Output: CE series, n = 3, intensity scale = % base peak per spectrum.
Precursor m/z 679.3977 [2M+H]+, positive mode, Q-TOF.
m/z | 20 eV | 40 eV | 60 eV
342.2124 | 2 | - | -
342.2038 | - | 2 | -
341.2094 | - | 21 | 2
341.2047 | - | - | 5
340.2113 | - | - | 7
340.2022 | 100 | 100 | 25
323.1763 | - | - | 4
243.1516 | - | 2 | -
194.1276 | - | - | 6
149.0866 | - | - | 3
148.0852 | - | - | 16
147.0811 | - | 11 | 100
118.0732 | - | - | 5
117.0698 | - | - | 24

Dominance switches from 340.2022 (C20H26N3O2+) to 147.0811 (C10H11O+) across the collision energy range.
FRAGMENTS: 340.2022 C20H26N3O2+, 147.0811 C10H11O+
FORMULA: C20H25N3O2
SMILES: Cc1nn(Cc2cccc3c2CCOC3)c(C)c1C1CCCC(=O)N1
